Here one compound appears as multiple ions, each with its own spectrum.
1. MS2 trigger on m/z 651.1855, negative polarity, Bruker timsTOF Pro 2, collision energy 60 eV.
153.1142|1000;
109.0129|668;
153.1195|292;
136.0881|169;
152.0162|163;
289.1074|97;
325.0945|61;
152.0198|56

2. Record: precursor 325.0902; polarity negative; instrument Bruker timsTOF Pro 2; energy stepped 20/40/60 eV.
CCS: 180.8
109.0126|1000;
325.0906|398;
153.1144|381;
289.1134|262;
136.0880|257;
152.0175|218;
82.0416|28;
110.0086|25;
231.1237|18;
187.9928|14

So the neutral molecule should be 326.0964 from 651.1855 as [2M-H]-, 326.0975 from 325.0902 as [M-H]-.
Formula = C14H19ClN4OS
Fragments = from the [M-H]- precursor, 289.1134 C14H17N4OS-; 153.1144 C7H13N4-; 152.0175 C7H6NOS-; 136.0880 C7H10N3-; 109.0126 C6H5S-
Smiles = Cc1nnc(C(NC(=O)CCc2ccc(Cl)s2)C(C)C)[nH]1
Name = 3-(5-chlorothiophen-2-yl)-N-[2-methyl-1-(5-methyl-4H-1,2,4-triazol-3-yl)propyl]propanamide
